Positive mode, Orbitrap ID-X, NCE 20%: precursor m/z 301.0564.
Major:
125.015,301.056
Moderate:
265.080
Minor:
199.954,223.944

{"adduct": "[M+H]+", "neutral_mass": "300.0488", "formula": "C16H13ClN2S", "fragments": "265.080 C16H13N2S+; 125.015 C7H6Cl+", "neutral_losses": "ClH (hydrogen chloride) to 265.080", "rdbe": "11", "smiles": "Cc1nc(SCc2ccc(Cl)cc2)nc2ccccc12", "name": "4-chlorobenzyl 4-methyl-2-quinazolinyl sulfide"}
